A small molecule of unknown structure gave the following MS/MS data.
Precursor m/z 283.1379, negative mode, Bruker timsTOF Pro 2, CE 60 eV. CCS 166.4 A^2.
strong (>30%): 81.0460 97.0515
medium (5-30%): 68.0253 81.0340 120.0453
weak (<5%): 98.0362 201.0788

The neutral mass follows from [M-H]- as 283.1379 + 1.0073 = 284.1452 Da.
Considering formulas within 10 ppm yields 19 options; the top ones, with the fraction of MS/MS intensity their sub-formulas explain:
C13H18F2N4O +1.1 ppm, 98%
C11H23F2N2O2P -4.7 ppm, 92%
C16H17FN4 +5.1 ppm, 96%
C9H25N4O2PS +5.6 ppm, 92%
C13H21FN4S -6.8 ppm, 96%
Looks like C13H18F2N4O is the answer: fragments fit, +1.1 ppm, RDBE 6.
Given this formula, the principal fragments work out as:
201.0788 C10H9N4O-, loss of C3H8F2
120.0453 C7H6NO-, loss of C6H11F2N3
97.0515 C3H5N4-, loss of C10H12F2O
81.0340 C5H5O-, loss of C8H12F2N4
68.0253 C2H2N3-, loss of C11H15F2NO
Suggested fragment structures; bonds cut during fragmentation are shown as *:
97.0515 *NCc1nncn1*
68.0253 *c1nncn1*
The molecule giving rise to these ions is n1cn(C2CC2)c(CNC(=O)C2CCCC(F)(F)C2)n1 (C13H18F2N4O).
